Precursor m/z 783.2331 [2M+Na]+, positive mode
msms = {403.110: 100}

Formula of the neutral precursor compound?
C18H21FN2O4S
Which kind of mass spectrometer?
Bruker timsTOF Pro 2
Energy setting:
20 eV
CCS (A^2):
273.9
